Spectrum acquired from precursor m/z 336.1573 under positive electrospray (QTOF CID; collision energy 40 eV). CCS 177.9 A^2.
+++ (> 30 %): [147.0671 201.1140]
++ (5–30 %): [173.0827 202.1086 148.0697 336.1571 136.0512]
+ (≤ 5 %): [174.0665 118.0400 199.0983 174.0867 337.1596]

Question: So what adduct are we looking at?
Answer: [M+H]+
Question: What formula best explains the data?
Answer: C17H17N7O
Question: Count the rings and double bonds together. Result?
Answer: 13
Question: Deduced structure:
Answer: O=c1[nH]c2cccnc2n1C1CCN(c2ncnc3[nH]ccc23)CC1
Question: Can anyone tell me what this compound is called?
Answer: 3-(1-{7H-pyrrolo[2,3-d]pyrimidin-4-yl}piperidin-4-yl)-1H,2H,3H-imidazo[4,5-b]pyridin-2-one
